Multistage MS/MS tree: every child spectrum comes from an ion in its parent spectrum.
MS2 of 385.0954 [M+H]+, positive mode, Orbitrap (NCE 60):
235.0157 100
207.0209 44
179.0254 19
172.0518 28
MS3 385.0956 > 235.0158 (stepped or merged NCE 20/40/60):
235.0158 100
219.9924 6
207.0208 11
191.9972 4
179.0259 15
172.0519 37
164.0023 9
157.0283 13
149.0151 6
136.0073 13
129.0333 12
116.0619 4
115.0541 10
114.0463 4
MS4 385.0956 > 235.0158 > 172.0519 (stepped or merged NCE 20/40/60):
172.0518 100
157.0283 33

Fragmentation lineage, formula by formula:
C20H18ClN2O4+ -(C8H10N2O)-> C12H8ClO3+ -(CClO)-> C11H8O2+
- Molecular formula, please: C20H17ClN2O4
- Proposed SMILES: COc1cc(Cl)cc2c1OC=CC(C(=O)Nc1ccc(NC(C)=O)cc1)=C2
